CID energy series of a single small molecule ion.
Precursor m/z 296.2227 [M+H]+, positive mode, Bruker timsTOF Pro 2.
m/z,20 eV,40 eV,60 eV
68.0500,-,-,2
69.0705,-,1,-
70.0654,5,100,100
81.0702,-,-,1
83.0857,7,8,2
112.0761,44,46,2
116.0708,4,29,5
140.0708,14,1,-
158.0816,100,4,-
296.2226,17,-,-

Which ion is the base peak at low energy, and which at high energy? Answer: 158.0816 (C7H12NO3+) and 70.0654 (C4H8N+), respectively.
Fragment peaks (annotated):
158.0816 C7H12NO3+; 140.0708 C7H10NO2+; 116.0708 C5H10NO2+; 112.0761 C6H10NO+; 70.0654 C4H8N+
Which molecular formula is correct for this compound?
C17H29NO3
Top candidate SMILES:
CC(=O)N1CCCC1C(=O)OC1CCC(C(C)(C)C)CC1
